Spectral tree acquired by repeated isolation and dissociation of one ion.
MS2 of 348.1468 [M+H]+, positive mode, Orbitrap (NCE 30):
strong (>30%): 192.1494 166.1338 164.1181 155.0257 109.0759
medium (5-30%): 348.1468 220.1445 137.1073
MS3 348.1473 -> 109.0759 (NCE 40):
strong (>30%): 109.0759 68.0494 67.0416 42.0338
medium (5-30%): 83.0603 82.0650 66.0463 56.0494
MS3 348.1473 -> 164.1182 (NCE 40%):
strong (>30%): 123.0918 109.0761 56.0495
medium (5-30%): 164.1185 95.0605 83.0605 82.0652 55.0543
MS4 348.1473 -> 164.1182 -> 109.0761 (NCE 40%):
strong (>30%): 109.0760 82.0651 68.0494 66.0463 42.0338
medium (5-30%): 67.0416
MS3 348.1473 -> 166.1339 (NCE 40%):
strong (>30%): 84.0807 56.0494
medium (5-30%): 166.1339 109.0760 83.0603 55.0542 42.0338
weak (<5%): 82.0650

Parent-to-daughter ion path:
C18H23ClN3O2+ -(C12H14ClNO2)-> C6H9N2+
C18H23ClN3O2+ -(C9H9ClO2)-> C9H14N3+ -(C3H5N)-> C6H9N2+
C18H23ClN3O2+ -(C9H7ClO2)-> C9H16N3+
formula: C18H22ClN3O2
smiles: CC(Oc1ccccc1Cl)C(=O)N1CCC(c2ccnn2C)CC1
